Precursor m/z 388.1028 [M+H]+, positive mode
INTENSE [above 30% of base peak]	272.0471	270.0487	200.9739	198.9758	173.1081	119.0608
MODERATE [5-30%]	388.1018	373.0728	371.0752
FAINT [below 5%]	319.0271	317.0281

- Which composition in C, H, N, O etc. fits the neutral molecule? C19H22BrN3O
- Give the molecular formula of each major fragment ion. 371.0752 C19H20BrN2O+, 270.0487 C12H17BrNO+, 198.9758 C8H8BrO+, 173.1081 C11H13N2+, 119.0608 C7H7N2+
- What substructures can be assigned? methoxy; secondary amine; benzene ring; imidazole; aryl bromide
- SMILES: COc1ccc(CNC(c2nc3ccccc3[nH]2)C(C)C)cc1Br
- State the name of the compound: [1-(1H-1,3-benzodiazol-2-yl)-2-methylpropyl][(3-bromo-4-methoxyphenyl)methyl]amine
- MS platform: Bruker timsTOF Pro 2
- CE: 20 eV
- Collision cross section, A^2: 176.8
